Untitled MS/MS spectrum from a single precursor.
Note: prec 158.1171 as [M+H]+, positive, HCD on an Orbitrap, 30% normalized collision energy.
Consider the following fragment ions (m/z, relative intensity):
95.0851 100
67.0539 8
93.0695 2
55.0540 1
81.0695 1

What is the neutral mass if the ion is [M+H]+? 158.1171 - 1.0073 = 157.1098 Da.
Only C8H15NO2 fits within 5 ppm (-2.9 ppm, RDBE 2).
Going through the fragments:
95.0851 C7H11+, loss of CH5NO2
67.0539 C5H7+, loss of C3H9NO2
Identified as tranexamic acid (C8H15NO2); SMILES: NCC1CCC(C(=O)O)CC1
Compound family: Amino acids, peptides, and analogues
